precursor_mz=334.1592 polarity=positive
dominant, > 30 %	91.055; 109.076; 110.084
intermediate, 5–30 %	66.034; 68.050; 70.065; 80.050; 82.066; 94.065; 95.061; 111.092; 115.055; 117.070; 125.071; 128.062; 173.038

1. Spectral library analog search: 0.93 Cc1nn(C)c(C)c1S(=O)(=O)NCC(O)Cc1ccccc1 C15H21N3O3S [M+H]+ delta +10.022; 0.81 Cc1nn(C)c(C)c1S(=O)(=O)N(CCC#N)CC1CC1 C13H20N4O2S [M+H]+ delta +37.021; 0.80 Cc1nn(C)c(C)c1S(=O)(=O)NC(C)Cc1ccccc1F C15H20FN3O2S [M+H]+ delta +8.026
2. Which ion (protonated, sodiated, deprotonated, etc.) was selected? [M+H]+
3. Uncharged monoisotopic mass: 333.1511
4. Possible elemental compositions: C15H17F2N7 (+1.7 ppm), C17H23N3O2S (+2.5 ppm), C12H23F4N3OS (+6.4 ppm), C8H22F2N7O3P (+8.8 ppm), C16H22F3NO3 (-9.8 ppm); 48 CHNOPSFCl formulas within 10 ppm
5. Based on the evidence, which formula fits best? C17H23N3O2S
6. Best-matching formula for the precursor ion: C17H24N3O2S+
7. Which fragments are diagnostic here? 91.055 = benzyl/tropylium; 70.065 = pyrrolinium (proline/pyrrolidine immonium)
8. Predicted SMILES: Cc1nn(C)c(C)c1S(=O)(=O)N1CCCC1Cc1ccccc1
9. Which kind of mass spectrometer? Bruker timsTOF Pro 2
10. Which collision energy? 60 eV
11. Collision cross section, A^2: 168.2
